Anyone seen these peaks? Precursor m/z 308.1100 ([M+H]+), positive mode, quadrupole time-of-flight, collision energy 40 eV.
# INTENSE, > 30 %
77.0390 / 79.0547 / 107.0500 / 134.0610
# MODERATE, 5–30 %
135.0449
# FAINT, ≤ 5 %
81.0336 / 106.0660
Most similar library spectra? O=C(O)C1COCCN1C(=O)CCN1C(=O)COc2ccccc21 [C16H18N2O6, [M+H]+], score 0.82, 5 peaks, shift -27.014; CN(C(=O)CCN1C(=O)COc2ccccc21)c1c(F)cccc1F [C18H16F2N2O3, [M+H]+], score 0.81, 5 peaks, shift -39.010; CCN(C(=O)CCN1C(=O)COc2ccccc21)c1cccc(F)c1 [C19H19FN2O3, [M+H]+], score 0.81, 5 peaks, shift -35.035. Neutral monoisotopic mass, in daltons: 307.1020. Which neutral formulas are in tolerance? C9H21ClF2N3O2P (-0.2 ppm), C16H15F2NO3 (+2.4 ppm), C14H17F4NS (+3.1 ppm), C10H17F4NO5 (-5.1 ppm); 41 CHNOPSFCl formulas within 10 ppm. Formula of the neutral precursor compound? C16H15F2NO3. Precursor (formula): C16H16F2NO3+. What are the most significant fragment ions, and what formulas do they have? 79.0547 C6H7+, 77.0390 C6H5+. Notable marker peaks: 77.0390 = phenyl. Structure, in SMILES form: Cc1cccc(OC(F)F)c1NC(=O)C1CC1c1ccco1.
